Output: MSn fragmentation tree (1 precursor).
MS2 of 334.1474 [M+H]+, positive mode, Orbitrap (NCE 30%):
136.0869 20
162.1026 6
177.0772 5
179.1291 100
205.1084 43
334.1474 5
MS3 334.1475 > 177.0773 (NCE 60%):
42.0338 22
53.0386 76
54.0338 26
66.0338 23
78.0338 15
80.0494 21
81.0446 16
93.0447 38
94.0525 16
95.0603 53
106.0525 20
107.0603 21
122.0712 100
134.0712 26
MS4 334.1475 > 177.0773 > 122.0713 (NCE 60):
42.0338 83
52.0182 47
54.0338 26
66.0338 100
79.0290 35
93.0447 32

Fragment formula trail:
C16H18F2N5O+ -(C8H9F2N)-> C8H9N4O+ -(C2HNO)-> C6H8N3+
1. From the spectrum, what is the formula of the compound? C16H17F2N5O
2. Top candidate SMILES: C1CN(C(=O)Nc2cc(F)cc(F)c2)CCN1c1ccc(C)nn1
3. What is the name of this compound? N-(3,5-difluorophenyl)-4-(6-methylpyridazin-3-yl)piperazine-1-carboxamide
